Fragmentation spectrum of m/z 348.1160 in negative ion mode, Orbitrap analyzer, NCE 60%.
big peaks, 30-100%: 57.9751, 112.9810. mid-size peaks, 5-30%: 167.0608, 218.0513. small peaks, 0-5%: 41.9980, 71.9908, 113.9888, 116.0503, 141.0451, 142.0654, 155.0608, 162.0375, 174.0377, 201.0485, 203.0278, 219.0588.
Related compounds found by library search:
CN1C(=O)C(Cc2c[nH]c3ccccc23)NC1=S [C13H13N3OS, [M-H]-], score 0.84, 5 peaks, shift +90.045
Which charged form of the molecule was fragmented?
[M-H]-
Candidate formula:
C20H19N3OS
Exercise: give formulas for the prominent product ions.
218.0513 C11H10N2OS-, 167.0608 C11H7N2-, 112.9810 C3HN2OS-, 71.9908 C2H2NS-, 57.9751 CNS-
Can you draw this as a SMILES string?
S=C1NC(Cc2c[nH]c3ccccc23)C(=O)N1C(C)c1ccccc1
